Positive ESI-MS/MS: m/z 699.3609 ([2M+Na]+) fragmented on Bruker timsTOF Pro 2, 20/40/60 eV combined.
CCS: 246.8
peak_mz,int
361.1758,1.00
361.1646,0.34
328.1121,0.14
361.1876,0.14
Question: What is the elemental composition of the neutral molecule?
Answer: C18H22N6O
Question: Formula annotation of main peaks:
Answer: 361.1758 C18H22N6NaO+
